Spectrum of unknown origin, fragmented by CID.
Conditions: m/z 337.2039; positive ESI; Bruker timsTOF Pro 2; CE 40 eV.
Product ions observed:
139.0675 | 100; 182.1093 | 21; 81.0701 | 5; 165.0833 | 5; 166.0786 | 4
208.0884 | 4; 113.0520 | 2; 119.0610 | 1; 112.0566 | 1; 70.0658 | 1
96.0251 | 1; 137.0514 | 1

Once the [M+H]+ adduct is accounted for, M = 337.2039 - 1.0073 = 336.1966 Da.
My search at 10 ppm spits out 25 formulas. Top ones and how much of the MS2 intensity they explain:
C18H29N2O2P -0.1 ppm, 98%
C17H25FN4O2 +1.4 ppm, 98%
C12H28N6O3S +6.7 ppm, 97%
C13H21FN10 +9.4 ppm, 98%
Tie-break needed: C17H25FN4O2 = C13H21FN10 on fragment coverage. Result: C17H25FN4O2 (+1.4 ppm, RDBE 7).
Fragment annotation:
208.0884 C10H11FN3O+, loss of C7H15NO
182.1093 C9H13FN3+, loss of C8H13NO2
166.0786 C8H9FN3+, loss of C9H17NO2
165.0833 C9H10FN2+, loss of C8H16N2O2
139.0675 C7H8FN2+, loss of C10H18N2O2
81.0701 C6H9+, loss of C11H17FN4O2
Correct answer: COC1CCC(NC(=O)N2CCN(c3ncccc3F)CC2)CC1 with formula C17H25FN4O2
